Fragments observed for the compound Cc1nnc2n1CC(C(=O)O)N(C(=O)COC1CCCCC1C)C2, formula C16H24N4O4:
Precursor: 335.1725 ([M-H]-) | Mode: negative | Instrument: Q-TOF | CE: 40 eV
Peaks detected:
100.040 45 C4H6NO2-
137.083 12 C6H9N4-
169.123 3 C10H17O2-
196.134 100 C11H18NO2-
